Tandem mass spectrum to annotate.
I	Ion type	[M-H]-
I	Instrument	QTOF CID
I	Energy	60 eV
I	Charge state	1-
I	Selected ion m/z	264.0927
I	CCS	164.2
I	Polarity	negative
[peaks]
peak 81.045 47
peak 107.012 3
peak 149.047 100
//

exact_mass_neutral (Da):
265.0997
Formula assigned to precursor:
C11H14N5OS-
Major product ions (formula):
81.045 C4H5N2-
Note: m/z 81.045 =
C4H5N2-
Determine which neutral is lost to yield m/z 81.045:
C7H9N3OS
Neutral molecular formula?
C11H15N5OS
Sum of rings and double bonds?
7
What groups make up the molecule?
amide; pyrazole
What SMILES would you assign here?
CC(C)Cc1nnc(NC(=O)c2ccnn2C)s1
